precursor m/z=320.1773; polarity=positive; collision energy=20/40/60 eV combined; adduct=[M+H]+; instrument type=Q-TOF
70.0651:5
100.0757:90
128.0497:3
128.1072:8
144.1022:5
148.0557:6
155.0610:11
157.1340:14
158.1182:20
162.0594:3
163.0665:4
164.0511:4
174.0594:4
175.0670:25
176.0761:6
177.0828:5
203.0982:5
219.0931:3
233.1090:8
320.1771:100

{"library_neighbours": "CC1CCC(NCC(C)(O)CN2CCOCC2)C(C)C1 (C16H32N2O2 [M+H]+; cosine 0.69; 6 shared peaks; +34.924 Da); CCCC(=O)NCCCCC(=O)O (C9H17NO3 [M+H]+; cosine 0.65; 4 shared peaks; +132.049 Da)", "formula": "C17H22FN3O2", "fragments": "175.0670 C10H8FN2+, 158.1182 C8H16NO2+, 100.0757 C5H10NO+", "name": "1-[(8-fluoroquinolin-4-yl)amino]-2-methyl-3-(morpholin-4-yl)propan-2-ol", "smiles": "CC(O)(CNc1ccnc2c(F)cccc12)CN1CCOCC1"}
